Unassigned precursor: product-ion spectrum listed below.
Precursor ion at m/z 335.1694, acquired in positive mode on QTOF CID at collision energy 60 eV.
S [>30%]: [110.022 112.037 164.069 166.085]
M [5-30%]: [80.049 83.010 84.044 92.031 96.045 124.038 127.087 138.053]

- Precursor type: [M+H]+
- Give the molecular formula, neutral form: C14H21F3N4O2
- SMILES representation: Cc1cc(CN(C)C(=O)NCC2CCN(CC(F)(F)F)C2)no1
- Give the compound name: 3-methyl-3-[(5-methyl-1,2-oxazol-3-yl)methyl]-1-{[1-(2,2,2-trifluoroethyl)pyrrolidin-3-yl]methyl}urea
